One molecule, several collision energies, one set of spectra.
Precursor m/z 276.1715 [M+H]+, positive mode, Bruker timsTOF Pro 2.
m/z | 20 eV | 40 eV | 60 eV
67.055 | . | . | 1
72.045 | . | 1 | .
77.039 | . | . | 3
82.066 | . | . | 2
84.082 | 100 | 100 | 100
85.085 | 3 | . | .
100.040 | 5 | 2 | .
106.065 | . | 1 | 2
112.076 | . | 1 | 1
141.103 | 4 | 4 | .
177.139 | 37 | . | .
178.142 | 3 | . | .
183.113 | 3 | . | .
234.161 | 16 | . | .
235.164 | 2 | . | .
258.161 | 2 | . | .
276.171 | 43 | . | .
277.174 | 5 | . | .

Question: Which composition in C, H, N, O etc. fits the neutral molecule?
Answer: C15H21N3O2
Question: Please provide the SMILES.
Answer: CC(=O)NCC(=O)N1CCCC(Nc2ccccc2)C1
